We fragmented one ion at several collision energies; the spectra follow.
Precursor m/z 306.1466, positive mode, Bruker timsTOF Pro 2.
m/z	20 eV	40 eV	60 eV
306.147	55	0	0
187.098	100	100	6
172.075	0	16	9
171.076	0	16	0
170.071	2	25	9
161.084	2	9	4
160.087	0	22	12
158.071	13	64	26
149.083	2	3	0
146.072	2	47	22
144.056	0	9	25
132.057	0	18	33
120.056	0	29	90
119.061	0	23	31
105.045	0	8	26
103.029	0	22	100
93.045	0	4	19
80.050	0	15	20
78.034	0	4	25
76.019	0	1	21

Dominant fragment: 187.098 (C10H11N4+) at low energy, 103.029 (C6H3N2+) at high energy.
ADDUCT: [M+H]+
FORMULA: C16H15N7
NAME: 2-[(1-{2-methylpyrazolo[1,5-a]pyrazin-4-yl}azetidin-3-yl)amino]pyridine-3-carbonitrile
SMILES: Cc1cc2c(N3CC(Nc4ncccc4C#N)C3)nccn2n1
